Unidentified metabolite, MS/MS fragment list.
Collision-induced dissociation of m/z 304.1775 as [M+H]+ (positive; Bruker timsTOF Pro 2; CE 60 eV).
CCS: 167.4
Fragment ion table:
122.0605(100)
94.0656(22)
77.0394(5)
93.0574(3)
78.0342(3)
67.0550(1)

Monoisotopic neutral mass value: 303.1695
Main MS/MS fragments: 122.0605 C7H8NO+; 94.0656 C6H8N+; 77.0394 C6H5+
Precursor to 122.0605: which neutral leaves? C8H14N4O
Proposed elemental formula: C15H21N5O2
Which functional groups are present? amide, alcohol, piperidine
Putative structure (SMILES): Cc1ccc(C(=O)N2CCCC(O)(Cn3ccnn3)C2)n1C
Known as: 1-(1,5-dimethyl-1H-pyrrole-2-carbonyl)-3-[(1H-1,2,3-triazol-1-yl)methyl]piperidin-3-ol
